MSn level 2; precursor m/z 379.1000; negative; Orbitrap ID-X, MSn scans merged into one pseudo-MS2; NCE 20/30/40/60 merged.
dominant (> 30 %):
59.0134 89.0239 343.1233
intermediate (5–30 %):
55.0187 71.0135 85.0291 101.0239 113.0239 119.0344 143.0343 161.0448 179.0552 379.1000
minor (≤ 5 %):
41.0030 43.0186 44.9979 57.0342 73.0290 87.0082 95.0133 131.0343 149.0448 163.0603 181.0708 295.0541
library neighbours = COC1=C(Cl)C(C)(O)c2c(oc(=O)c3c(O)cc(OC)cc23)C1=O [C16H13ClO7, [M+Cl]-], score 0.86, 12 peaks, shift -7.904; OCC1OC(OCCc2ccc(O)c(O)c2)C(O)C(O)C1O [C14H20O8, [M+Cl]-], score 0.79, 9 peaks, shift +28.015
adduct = [M+Cl]-
formula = C12H24O11
diagnostic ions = 113.0239 = hexuronic-acid or hexose ring fragment; 59.0134 = acetate or sugar cross-ring ion
np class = Carbohydrates; Saccharides; Disaccharides
groups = alcohol, glycoside
smiles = OCC(O)C(O)C(OC1OC(CO)C(O)C(O)C1O)C(O)CO
